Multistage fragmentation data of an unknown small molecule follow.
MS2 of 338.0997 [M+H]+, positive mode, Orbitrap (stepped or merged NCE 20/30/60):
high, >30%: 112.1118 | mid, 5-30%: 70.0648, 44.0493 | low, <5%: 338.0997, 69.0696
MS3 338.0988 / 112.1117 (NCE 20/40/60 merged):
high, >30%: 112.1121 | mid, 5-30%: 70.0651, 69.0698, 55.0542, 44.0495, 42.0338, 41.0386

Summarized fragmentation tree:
C15H20N3O2S2+, minus C8H6N2O2S2 gives C7H14N+
FORMULA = C15H19N3O2S2
SMILES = CC1CCN(Cc2nnc(SCC(=O)c3cccs3)o2)CC1
